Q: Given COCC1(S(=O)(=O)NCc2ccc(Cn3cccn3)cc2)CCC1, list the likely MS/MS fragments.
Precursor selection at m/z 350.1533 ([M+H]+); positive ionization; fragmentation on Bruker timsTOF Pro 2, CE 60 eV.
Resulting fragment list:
mz: 91.055, intensity: 100 / mz: 93.070, intensity: 9 / mz: 105.070, intensity: 6 / mz: 117.071, intensity: 4 / mz: 118.066, intensity: 13 /
mz: 119.074, intensity: 94 / mz: 131.086, intensity: 3 / mz: 143.074, intensity: 5
Collision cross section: 176.9
